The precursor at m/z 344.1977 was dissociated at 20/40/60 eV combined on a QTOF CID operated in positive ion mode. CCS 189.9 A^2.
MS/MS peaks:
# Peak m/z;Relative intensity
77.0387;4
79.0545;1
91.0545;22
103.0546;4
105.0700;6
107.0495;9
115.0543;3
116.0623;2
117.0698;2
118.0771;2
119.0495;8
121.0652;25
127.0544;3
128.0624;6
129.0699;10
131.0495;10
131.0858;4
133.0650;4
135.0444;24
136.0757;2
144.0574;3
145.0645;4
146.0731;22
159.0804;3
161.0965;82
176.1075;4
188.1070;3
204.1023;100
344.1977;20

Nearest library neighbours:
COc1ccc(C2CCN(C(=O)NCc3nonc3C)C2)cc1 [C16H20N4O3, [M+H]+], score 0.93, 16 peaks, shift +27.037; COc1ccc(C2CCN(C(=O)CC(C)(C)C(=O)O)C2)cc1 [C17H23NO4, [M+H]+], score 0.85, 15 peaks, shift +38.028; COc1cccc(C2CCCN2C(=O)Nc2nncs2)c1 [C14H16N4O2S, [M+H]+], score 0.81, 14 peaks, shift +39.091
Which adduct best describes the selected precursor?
[M+H]+
What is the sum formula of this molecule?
C19H25N3O3
Annotate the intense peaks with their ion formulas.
204.1023 C12H14NO2+, 161.0965 C11H13O+, 121.0652 C8H9O+
What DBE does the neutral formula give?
9
Proposed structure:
COc1ccc(C2CCN(C(=O)Nc3c(C)noc3C(C)C)C2)cc1
